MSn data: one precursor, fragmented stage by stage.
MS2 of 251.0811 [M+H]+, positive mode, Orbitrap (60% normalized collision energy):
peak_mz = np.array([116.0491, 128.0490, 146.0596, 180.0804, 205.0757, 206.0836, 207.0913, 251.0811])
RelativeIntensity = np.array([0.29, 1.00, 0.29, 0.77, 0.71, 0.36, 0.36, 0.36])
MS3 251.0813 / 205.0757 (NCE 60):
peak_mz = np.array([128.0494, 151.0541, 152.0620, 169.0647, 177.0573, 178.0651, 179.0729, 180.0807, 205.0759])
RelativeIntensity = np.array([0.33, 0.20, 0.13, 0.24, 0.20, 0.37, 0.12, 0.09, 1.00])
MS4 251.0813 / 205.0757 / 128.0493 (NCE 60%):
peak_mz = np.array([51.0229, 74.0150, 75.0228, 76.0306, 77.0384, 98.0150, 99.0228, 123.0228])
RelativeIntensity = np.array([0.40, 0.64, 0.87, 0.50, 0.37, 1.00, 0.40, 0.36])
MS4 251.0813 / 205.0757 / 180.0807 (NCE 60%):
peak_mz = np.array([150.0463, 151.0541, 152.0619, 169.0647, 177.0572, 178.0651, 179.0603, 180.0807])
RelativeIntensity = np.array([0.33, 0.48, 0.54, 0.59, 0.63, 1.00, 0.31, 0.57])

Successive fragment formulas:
C15H11N2O2+, minus CH2O2 gives C14H9N2+, minus C5H3N gives C9H6N+
{"formula": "C15H10N2O2", "smiles": "O=C(O)c1cc(-c2cccnc2)nc2ccccc12"}
